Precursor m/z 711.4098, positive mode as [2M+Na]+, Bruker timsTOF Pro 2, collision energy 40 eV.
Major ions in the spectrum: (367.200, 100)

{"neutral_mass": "344.2100", "formula": "C20H28N2O3"}
